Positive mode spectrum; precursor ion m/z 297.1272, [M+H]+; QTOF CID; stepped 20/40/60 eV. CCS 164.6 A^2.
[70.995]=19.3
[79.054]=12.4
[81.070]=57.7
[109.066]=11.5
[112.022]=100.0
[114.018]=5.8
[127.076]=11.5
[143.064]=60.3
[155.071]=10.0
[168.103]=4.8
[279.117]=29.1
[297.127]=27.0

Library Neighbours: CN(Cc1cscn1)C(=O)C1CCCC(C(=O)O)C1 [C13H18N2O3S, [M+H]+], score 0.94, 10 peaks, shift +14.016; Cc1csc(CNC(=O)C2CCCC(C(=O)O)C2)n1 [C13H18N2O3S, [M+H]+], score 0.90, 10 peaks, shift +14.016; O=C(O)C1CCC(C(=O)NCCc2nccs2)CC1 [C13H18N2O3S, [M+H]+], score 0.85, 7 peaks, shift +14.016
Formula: C14H20N2O3S
Rdbe: 6
Smiles: Cc1nc(CN(C)C(=O)C2CCCC(C(=O)O)C2)cs1
